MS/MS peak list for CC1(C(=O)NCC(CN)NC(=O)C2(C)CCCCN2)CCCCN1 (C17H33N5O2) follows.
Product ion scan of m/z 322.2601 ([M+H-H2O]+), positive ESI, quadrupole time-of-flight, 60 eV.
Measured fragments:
98.0975:999 98.1099:160 70.0648:127 80.0499:85
